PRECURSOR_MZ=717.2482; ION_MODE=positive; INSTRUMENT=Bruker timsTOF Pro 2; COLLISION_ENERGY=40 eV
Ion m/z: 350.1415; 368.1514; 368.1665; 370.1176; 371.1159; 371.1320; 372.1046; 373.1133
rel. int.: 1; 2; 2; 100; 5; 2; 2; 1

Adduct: [2M+Na]+
Formula: C17H21N3O3S
